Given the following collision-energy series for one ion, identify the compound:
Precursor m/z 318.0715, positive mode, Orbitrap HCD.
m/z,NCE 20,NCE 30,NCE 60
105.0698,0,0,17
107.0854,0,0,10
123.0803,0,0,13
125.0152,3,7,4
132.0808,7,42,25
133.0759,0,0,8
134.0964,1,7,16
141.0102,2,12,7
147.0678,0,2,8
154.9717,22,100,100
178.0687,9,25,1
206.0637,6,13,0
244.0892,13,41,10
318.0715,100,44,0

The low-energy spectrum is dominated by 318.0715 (C17H17ClNOS+), the high-energy spectrum by 154.9717 (C7H4ClS+).
Question: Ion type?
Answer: [M+H]+
Question: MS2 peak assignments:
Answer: 244.0892 C15H15ClN+; 206.0637 C11H12NOS+; 178.0687 C10H12NS+; 154.9717 C7H4ClS+; 134.0964 C9H12N+; 132.0808 C9H10N+; 105.0698 C8H9+
Question: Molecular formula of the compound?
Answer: C17H16ClNOS
Question: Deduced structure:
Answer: Cc1cc(C)cc(N2C(=O)CSC2c2ccccc2Cl)c1
